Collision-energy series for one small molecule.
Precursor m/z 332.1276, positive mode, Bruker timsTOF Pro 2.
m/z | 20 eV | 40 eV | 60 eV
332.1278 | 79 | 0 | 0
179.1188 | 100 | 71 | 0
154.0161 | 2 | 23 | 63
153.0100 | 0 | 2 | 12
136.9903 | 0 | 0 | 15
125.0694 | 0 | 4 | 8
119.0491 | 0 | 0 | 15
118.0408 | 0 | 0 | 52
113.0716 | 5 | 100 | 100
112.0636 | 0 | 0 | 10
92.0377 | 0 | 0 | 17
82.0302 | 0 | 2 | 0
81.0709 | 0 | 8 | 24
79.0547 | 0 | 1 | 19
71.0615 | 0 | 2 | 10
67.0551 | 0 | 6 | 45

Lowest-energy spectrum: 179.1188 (C10H15N2O+) on top. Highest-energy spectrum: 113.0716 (C5H9N2O+) on top.
How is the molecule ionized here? [M+H]+. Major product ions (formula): 179.1188 C10H15N2O+, 154.0161 C6H5ClN3+, 136.9903 C6H2ClN2+, 118.0408 C6H4N3+, 113.0716 C5H9N2O+, 92.0377 C5H4N2+, 81.0709 C6H9+, 79.0547 C6H7+. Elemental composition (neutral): C16H18ClN5O. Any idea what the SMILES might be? c1(NC2CCC(Cc3nnc(CC)o3)C2)ncc(C#N)cc1Cl.
